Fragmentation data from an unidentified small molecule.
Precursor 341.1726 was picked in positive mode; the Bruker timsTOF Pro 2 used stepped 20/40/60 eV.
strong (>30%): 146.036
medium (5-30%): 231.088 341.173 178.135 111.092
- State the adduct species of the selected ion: [M+H]+
- Proposed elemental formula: C17H20N6O2
- Resolved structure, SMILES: Cc1nn(C)c(C)c1C1OCCC1NC(=O)c1cnn2ncccc12
